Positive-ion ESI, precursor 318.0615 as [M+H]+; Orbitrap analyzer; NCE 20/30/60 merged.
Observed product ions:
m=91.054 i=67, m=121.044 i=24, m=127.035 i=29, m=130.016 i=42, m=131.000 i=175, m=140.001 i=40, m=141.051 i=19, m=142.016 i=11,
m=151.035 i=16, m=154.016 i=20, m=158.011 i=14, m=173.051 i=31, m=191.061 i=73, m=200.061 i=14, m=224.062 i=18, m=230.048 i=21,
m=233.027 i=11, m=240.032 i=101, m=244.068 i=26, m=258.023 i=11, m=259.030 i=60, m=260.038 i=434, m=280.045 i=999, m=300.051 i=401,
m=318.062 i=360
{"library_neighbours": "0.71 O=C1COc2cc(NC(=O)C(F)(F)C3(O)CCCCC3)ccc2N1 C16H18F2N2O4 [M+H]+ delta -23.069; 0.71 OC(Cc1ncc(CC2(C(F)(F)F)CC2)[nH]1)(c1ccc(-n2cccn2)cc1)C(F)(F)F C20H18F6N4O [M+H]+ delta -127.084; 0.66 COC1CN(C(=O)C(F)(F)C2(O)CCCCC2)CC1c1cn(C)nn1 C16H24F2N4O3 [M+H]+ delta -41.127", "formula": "C13H11ClF3N3O", "smiles": "OC(CNc1ncc(Cl)cn1)(c1ccccc1)C(F)(F)F", "name": "3-[(5-Chloropyrimidin-2-yl)amino]-1,1,1-trifluoro-2-phenylpropan-2-ol"}
